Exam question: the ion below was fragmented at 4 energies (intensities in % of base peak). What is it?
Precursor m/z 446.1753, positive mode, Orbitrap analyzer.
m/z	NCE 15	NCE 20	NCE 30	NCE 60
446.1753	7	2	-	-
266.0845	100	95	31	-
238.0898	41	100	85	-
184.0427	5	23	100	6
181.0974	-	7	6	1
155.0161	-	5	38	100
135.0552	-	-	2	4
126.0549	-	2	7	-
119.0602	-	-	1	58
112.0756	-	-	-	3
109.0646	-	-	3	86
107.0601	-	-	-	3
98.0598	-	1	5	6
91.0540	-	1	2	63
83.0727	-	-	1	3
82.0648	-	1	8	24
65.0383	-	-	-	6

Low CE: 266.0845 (C13H16NO3S+) most intense. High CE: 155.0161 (C7H7O2S+) most intense.
ADDUCT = [M+H]+
FRAGMENTS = 266.0845 C13H16NO3S+, 238.0898 C12H16NO2S+, 184.0427 C8H10NO2S+, 155.0161 C7H7O2S+, 119.0602 C7H7N2+, 91.0540 C7H7+, 82.0648 C5H8N+
FORMULA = C22H27N3O5S
SMILES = CCOC(=O)Nc1ccc(NC(=O)C2CCN(S(=O)(=O)c3ccc(C)cc3)CC2)cc1
